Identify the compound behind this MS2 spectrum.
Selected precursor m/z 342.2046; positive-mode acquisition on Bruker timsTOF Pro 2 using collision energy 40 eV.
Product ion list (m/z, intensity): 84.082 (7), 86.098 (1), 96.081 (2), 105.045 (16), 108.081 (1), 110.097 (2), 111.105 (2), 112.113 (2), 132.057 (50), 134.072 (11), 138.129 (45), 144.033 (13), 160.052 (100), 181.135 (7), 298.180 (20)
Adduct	[M+H]+
Diagnostic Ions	84.082 = tetrahydropyridinium (piperidine type)
Formula	C17H23N7O
Rdbe	10
Smiles	Nc1nnnn1-c1cccc(C(=O)NC2CC(N3CCCCC3)C2)c1
